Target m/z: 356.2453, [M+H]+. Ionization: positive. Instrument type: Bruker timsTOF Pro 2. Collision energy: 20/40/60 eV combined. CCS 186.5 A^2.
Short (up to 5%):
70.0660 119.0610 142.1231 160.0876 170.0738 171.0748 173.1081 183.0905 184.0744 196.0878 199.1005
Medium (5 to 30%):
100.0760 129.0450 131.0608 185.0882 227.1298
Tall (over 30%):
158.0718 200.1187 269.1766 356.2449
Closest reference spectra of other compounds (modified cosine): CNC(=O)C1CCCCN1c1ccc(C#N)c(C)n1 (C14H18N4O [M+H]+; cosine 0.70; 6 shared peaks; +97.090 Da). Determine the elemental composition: C20H29N5O. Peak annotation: 269.1766 C16H21N4+, 200.1187 C12H14N3+, 158.0718 C9H8N3+. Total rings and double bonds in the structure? 9. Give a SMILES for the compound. CC(CNc1nc2ccccc2nc1N1CCCC1)CN1CCOCC1.
